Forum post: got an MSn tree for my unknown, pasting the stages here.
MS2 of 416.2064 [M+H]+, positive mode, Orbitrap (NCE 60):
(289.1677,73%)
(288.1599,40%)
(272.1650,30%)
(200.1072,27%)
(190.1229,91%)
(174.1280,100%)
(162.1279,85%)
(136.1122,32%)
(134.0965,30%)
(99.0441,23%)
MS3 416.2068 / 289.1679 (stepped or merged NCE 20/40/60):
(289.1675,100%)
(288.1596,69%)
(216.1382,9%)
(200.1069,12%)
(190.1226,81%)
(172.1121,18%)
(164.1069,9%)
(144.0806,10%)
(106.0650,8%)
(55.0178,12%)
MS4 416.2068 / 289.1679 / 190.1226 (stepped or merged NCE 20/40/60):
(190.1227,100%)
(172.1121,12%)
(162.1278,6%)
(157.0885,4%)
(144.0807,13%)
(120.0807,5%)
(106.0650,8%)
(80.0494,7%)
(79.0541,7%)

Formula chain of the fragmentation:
C23H30NO6+, minus C6H7O3 gives C17H23NO3+, minus C5H7O2 gives C12H16NO+
FORMULA: C23H29NO6
NP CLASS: Alkaloids; Ornithine alkaloids; Stemona alkaloids
SMILES: COC1=C(C)C(=O)OC12C(=O)C(C)=C1CCCCN3C(C4CC(C)C(=O)O4)CCC132
NAME: Protostemotinine
MAIN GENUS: Stemona
